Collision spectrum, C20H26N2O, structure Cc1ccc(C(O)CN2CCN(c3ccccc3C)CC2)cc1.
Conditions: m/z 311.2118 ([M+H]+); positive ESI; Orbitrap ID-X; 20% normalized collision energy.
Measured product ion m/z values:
low [<5%]: 119.0854 [C9H11+], 174.1145 [C11H14N2+], 121.0645 [C8H9O+]. mid [5-30%]: 164.1181, 146.0962 [C10H12N+], 135.0802 [C9H11O+], 174.1280 [C12H16N+]. high [>30%]: 293.2012 [C20H25N2+], 311.2116 [C20H27N2O+].
